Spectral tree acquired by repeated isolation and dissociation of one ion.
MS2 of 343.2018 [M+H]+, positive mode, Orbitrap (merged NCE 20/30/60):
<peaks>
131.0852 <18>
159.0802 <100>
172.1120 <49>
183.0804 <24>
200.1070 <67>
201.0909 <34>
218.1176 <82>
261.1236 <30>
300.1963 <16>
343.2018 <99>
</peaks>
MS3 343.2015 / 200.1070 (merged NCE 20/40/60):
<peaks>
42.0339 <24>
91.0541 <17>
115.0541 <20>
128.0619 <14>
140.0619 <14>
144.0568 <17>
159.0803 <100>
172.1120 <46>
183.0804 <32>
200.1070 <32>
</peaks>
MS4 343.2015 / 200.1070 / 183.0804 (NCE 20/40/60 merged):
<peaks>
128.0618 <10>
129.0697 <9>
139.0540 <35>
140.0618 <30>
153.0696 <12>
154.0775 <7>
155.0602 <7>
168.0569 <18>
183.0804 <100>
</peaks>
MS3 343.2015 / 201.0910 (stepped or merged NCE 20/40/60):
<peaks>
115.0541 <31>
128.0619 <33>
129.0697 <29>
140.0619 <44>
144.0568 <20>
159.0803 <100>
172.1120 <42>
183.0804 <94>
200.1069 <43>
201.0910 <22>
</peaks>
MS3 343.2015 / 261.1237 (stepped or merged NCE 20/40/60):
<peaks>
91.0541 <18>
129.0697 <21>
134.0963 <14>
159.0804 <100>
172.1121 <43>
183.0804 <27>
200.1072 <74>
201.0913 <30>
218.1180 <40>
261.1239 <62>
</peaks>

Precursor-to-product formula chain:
C20H27N2O3+, minus C7H13NO2 gives C13H14NO+, minus H3N gives C13H11O+
C20H27N2O3+, minus C7H14N2O gives C13H13O2+
C20H27N2O3+, minus C6H10 gives C14H17N2O3+
1. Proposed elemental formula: C20H26N2O3
2. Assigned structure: CCc1ccc(C2NC(=O)NC(C)=C2C(=O)OC2CCCCC2)cc1
